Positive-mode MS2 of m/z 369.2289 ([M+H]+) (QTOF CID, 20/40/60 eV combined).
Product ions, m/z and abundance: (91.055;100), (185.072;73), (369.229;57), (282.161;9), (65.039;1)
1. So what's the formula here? C21H28N4O2
2. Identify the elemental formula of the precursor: C21H29N4O2+
3. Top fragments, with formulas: 282.161 C17H20N3O+; 185.072 C11H9N2O+; 91.055 C7H7+
4. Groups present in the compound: amide, tertiary amine, benzene ring, piperidine, morpholine, pyrazole
5. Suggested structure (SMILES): n1cc(C(=O)N2CCC(CN3CCOCC3)CC2)cn1Cc1ccccc1
